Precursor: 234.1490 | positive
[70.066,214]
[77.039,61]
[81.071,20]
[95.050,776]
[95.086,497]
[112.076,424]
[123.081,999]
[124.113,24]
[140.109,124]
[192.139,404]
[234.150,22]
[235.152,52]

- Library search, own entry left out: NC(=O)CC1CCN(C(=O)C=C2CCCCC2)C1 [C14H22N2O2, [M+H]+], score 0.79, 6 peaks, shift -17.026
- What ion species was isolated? [M+H-CH3OH]+
- So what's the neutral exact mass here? 265.1678
- Formula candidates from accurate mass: C15H23NO3 (+0.5 ppm), C13H25F2NS (+1.4 ppm), C8H23N7OS (-2.0 ppm), C13H20FN5 (-8.8 ppm), C13H22F3NO (+9.8 ppm); 9 CHNOPSFCl formulas within 10 ppm
- Proposed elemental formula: C15H23NO3
- 2D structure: COC(=O)CC(NC(=O)CC1=CCCCC1)C1CC1
- Which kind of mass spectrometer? Bruker timsTOF Pro 2
- Which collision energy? stepped 20/40/60 eV
